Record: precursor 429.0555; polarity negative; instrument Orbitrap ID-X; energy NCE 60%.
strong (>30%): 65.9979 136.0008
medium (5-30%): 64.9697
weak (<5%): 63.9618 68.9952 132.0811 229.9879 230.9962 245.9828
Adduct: [M-H]-
Neutral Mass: 430.0633
Candidate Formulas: C15H16ClFN6O4S (+0.3 ppm), C18H17F3N2O3S2 (-1.1 ppm), C21H16F2N2O2S2 (+1.5 ppm), C20H12F6O4 (-2.8 ppm); 166 CHNOPSFCl formulas within 5 ppm
Formula: C18H17F3N2O3S2
Smiles: Cc1sc(-c2cc(C(F)(F)F)on2)cc1S(=O)(=O)NCC(C)c1ccccc1
